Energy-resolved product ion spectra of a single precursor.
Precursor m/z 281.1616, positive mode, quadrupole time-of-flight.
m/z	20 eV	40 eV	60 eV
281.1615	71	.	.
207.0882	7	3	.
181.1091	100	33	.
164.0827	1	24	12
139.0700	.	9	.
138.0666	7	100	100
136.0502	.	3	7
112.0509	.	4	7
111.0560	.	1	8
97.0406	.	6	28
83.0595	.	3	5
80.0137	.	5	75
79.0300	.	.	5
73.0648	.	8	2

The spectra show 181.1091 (C8H13N4O+) as the strongest signal at low energy, with 138.0666 (C6H8N3O+) taking its place at high energy.
ADDUCT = [M+H]+
FRAGMENTS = 181.1091 C8H13N4O+, 164.0827 C8H10N3O+, 138.0666 C6H8N3O+, 97.0406 C4H5N2O+, 80.0137 C4H2NO+
FORMULA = C13H20N4O3
SMILES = CC(C)C(O)C(=O)N1CCN(c2ccc(=O)[nH]n2)CC1
